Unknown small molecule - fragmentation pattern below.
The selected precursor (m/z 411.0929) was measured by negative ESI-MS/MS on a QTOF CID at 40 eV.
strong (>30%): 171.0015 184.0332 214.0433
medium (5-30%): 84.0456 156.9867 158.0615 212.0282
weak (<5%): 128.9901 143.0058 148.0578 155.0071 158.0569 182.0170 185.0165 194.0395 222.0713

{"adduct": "[M+HCOO]-", "formula": "C18H17ClF2N2O2", "name": "2-(3-chloro-4-fluorophenyl)-N-[(2-fluorophenyl)methyl]morpholine-4-carboxamide", "smiles": "O=C(NCc1ccccc1F)N1CCOC(c2ccc(F)c(Cl)c2)C1"}
